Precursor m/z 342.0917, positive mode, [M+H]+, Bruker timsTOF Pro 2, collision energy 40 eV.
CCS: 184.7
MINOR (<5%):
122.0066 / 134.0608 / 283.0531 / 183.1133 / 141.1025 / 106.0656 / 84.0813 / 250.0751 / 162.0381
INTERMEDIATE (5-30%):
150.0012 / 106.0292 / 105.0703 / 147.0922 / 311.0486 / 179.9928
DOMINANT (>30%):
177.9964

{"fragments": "311.0486 C16H11N2O3S+, 177.9964 C8H4NO2S+, 150.0012 C7H4NOS+, 147.0922 C9H11N2+, 122.0066 C6H4NS+", "formula": "C17H15N3O3S", "smiles": "CNC(=O)c1ccc(C)c(NC(=O)c2csc(-c3ccoc3)n2)c1"}
